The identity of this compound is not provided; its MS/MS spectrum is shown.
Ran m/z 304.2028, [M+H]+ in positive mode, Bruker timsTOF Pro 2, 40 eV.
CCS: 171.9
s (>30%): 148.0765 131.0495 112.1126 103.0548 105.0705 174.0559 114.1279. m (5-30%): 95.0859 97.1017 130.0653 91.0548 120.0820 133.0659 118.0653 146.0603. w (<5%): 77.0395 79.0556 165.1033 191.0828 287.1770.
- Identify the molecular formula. C17H25N3O2
- Annotation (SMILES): NC(=O)c1cccc(CCNC(=O)NCCC2CCCC2)c1
